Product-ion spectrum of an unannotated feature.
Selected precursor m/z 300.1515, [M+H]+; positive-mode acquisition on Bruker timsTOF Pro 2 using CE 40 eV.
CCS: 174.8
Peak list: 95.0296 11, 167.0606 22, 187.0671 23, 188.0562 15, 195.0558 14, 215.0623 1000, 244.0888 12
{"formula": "C17H18FN3O", "smiles": "CC1(C)CCN1C(=O)c1cccnc1Nc1cccc(F)c1"}
